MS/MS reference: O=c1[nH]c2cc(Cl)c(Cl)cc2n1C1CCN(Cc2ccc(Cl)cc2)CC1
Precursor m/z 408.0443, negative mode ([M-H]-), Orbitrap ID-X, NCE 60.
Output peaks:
226.9780|10% = C9H5Cl2N2O-;212.9623|9% = C8H3Cl2N2O-;200.9624|100% = C7H3Cl2N2O-;199.9546|27%;164.9860|8% = C7H2ClN2O-
